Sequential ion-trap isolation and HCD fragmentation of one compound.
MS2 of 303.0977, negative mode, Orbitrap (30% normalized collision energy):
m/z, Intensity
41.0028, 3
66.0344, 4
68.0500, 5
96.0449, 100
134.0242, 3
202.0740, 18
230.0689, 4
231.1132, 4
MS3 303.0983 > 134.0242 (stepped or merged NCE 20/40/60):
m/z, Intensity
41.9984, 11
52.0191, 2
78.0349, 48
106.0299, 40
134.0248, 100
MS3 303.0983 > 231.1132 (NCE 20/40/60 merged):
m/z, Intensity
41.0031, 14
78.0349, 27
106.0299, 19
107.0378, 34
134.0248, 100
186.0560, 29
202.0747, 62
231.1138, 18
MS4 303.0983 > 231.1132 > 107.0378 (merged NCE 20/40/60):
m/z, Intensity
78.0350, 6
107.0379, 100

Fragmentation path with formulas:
C15H15N2O5- -(C8H11NO3)-> C7H4NO2-
C15H15N2O5- -(C2O3)-> C13H15N2O2- -(C7H10NO)-> C6H5NO-
Adduct	[M-H]-
Formula	C15H16N2O5
Smiles	CCOc1ccc(NC(=O)CCc2ocnc2C(=O)O)cc1
